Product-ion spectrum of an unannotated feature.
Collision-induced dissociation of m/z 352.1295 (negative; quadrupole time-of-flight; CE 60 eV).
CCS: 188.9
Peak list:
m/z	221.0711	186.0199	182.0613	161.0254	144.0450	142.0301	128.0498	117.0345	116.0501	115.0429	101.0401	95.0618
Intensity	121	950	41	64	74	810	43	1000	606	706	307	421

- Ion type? [M-H]-
- Give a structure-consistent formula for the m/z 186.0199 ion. C10H4NO3-
- Write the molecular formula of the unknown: C19H19N3O4
- Which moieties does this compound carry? amide; benzene ring; pyrazole
- Inferred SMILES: Cc1nn(C)cc1C1OCCC1NC(=O)c1coc(=O)c2ccccc12
